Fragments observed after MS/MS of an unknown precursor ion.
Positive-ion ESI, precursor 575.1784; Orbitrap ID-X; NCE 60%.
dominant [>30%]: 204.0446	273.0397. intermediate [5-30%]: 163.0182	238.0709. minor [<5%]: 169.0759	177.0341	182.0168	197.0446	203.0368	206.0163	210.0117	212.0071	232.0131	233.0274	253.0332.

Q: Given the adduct [M+H]+, what is the neutral mass? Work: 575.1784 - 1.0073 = 574.1711 Da.
Of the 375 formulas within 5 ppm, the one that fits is C27H26ClF3N6O3 (+0.7 ppm, RDBE 16).
Reading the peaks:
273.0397 C12H9ClF3N2+, loss of C15H18N4O3
233.0274 C12H7ClFN2+, loss of C15H20F2N4O3
203.0368 C11H8ClN2+, loss of C16H19F3N4O3
The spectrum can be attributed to Telotristat ethyl, C27H26ClF3N6O3, CCOC(=O)C(N)Cc1ccc(-c2cc(OC(c3ccc(Cl)cc3-n3ccc(C)n3)C(F)(F)F)nc(N)n2)cc1.
